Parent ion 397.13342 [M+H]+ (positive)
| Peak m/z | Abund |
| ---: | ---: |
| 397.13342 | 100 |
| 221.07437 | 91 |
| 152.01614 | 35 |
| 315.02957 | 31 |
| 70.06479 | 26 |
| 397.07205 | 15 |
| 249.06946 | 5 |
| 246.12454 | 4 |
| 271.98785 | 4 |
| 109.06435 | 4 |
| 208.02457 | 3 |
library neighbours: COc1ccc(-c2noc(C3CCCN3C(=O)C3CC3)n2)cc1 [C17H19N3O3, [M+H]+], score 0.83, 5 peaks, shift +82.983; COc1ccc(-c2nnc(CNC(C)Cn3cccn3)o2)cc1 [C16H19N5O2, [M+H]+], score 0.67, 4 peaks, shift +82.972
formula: C20H20N4O3S
precursor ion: C20H21N4O3S+
name: 1-{2-[3-(2-METHOXYPHENYL)-1,2,4-OXADIAZOL-5-YL]PYRROLIDIN-1-YL}-2-(PYRIDIN-4-YLSULFANYL)ETHAN-1-ONE
smiles: COc1ccccc1-c1noc(C2CCCN2C(=O)CSc2ccncc2)n1
instrument: Orbitrap ID-X
collision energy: 20% (normalized)
